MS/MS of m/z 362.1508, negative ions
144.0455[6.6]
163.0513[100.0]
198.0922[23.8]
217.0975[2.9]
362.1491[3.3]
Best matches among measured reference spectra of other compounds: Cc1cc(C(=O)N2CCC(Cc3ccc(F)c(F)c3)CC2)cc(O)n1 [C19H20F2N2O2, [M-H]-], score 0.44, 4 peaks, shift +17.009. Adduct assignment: [M-H]-. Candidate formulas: C21H21N3O3 (-0.6 ppm), C9H21F4N9S (+1.1 ppm), C15H22N7O2P (+2.2 ppm), C18H22FN3O4 (-3.7 ppm), C10H23F2N5O7 (+4.2 ppm); 31 CHNOPSFCl formulas within 5 ppm. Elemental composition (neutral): C21H21N3O3. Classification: Organoheterocyclic compounds / Piperazinoazepines. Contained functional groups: lactam; ketone; aniline nitrogen; benzene ring; piperazine. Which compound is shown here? Austamide. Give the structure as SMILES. C1=CC(C)(C)C2(CC3C(=O)N4CCC=C4C(=O)N13)Nc1ccccc1C2=O. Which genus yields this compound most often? Aspergillus. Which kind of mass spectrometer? Orbitrap ID-X. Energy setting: 20% (normalized).
